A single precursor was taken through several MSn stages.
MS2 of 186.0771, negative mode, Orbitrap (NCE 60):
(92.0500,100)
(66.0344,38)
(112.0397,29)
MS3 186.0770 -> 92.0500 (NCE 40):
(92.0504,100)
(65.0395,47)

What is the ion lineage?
C8H12NO4- -(C2H6O4)-> C6H6N-
How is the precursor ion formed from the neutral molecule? [M-H]-
State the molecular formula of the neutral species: C8H13NO4
Any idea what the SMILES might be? COC1CC(C(=O)O)N(C(C)=O)C1
